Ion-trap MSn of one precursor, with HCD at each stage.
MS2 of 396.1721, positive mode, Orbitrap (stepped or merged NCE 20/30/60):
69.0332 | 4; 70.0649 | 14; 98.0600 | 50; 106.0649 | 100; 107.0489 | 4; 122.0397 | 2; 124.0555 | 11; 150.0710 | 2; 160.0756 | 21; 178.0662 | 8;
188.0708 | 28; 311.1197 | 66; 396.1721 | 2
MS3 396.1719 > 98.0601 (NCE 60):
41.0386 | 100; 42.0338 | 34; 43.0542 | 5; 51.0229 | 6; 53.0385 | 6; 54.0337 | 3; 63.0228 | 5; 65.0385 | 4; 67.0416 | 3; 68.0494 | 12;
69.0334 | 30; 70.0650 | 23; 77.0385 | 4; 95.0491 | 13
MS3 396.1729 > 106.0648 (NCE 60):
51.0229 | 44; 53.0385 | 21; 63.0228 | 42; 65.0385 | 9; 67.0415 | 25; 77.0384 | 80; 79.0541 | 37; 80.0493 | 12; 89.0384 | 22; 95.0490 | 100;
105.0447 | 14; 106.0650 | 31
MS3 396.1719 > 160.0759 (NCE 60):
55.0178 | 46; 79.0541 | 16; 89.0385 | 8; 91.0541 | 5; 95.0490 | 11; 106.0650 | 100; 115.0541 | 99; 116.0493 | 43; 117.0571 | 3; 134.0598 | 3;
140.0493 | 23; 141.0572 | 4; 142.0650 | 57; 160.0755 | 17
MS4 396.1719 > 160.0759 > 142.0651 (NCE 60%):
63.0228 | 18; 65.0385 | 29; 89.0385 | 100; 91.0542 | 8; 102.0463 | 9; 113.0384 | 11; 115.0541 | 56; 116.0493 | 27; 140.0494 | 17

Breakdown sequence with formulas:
C22H23FN3O3+ -(C17H15FN2O2)-> C5H8NO+
C22H23FN3O3+ -(C15H15FN2O3)-> C7H8N+
C22H23FN3O3+ -(C12H13FN2O2)-> C10H10NO+ -(H2O)-> C10H8N+
Identify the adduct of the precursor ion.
[M+H]+
Which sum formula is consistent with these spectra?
C22H22FN3O3
Any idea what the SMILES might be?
c1cc(CN2CCCC2=O)ccc1NC(=O)C1CC(=O)N(c2ccccc2F)C1
